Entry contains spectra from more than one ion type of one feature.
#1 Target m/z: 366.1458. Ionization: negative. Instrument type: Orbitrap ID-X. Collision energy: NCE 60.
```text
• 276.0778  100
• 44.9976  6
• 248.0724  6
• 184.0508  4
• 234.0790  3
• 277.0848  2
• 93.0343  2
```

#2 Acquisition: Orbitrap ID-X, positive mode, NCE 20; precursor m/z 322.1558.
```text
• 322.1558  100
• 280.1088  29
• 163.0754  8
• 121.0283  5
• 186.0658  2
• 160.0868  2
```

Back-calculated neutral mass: 321.1476 from 366.1458 as [M+HCOO]-; 321.1485 from 322.1558 as [M+H]+.
- Best-fit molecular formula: C19H19N3O2
- Which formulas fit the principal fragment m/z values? from the [M+H]+ precursor, 280.1088 C16H14N3O2+; 163.0754 C10H11O2+; 121.0283 C7H5O2+
- Connectivity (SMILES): CC(C)Oc1ccc(C(=O)Nc2cccc(-c3ccn[nH]3)c2)cc1
